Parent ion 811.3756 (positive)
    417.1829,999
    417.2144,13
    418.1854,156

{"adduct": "[2M+Na]+", "formula": "C20H30N2O4S", "precursor_ion": "C40H60N4NaO8S2+", "rdbe": "7", "instrument": "Bruker timsTOF Pro 2", "collision_energy": "60 eV", "ccs": "273.0"}
